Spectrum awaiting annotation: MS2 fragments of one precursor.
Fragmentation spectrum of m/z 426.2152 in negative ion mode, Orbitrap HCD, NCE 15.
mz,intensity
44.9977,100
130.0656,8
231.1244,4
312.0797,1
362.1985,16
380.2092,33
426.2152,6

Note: [M+HCOO]- assumed; M = 426.2152 - 44.9982 = 381.2170 Da.
Mass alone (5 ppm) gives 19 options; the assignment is C21H27N5O2, error +1.4 ppm, RDBE 11.
Annotated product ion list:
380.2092 C21H26N5O2-, loss of formic acid from the adduct (CH2O2)
362.1985 C21H24N5O-, loss of CH4O3
231.1244 C12H15N4O-, loss of C10H13NO3
130.0656 C9H8N-, loss of C13H20N4O4
Answer: C21H27N5O2, CN1CCN(c2ccc(CNC(=O)NC3c4ccccc4CC3O)cn2)CC1
